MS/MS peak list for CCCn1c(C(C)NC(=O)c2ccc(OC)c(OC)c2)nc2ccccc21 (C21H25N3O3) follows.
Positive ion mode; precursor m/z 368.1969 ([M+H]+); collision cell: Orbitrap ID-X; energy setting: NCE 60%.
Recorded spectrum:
77.0385 (4), 79.0541 (7), 94.0413 (4), 95.0491 (3), 109.0647 (4), 119.0605 (2), 122.0362 (6), 137.0597 (11), 145.0759 (78), 155.0701 (10), 165.0546 (100), 187.1230 (30)
